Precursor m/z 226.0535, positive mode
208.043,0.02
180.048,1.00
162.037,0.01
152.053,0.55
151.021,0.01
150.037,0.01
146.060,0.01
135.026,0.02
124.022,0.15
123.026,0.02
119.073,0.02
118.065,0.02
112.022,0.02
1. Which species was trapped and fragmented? [M+H]+
2. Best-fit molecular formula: C10H11NO3S
3. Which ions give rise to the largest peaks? 180.048 C9H10NOS+, 152.053 C8H10NS+, 124.022 C6H6NS+
4. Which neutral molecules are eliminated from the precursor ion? CH2O2 (formic acid (or H2O + CO)) to 180.048
5. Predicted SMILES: OC(=O)CN1C(=O)CCCc2sccc21
6. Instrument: Orbitrap ID-X
7. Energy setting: NCE 30%
